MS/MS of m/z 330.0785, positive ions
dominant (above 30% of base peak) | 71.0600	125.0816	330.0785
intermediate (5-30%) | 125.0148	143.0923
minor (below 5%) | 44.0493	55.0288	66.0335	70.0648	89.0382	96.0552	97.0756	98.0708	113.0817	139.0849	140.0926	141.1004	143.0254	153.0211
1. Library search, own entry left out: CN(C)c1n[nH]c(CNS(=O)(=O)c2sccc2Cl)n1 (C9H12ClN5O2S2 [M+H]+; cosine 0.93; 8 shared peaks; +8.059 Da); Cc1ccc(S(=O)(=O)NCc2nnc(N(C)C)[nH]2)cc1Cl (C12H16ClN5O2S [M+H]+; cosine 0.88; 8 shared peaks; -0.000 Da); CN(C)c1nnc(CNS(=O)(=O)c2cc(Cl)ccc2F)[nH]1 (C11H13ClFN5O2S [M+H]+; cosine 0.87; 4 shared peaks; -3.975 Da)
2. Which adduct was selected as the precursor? [M+H]+
3. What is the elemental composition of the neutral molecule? C12H16ClN5O2S
4. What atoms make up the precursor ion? C12H17ClN5O2S+
5. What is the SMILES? Cc1cc(S(=O)(=O)NCc2nc(N(C)C)n[nH]2)ccc1Cl
6. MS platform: Orbitrap ID-X
7. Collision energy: NCE 20/30/60 merged
